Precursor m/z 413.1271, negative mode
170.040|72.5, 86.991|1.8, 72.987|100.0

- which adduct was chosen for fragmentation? [M-H]-
- Neutral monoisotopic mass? 414.1337
- Possible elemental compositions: C18H21F3N4O2S (+1.6 ppm), C19H22F3N2O3P (+5.7 ppm), C18H27ClN4OS2 (+7.0 ppm), C18H27N2O5PS (-8.3 ppm), C12H26F4N4O3S2 (-9.3 ppm); 190 CHNOPSFCl formulas within 10 ppm
- What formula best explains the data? C18H21F3N4O2S
- Give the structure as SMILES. C1COC(c2nnc(NC(=O)NCC(C)(C)c3ccc(C(F)(F)F)cc3)s2)C1
- Instrument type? Bruker timsTOF Pro 2
- CE: 60 eV
- CCS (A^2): 205.4
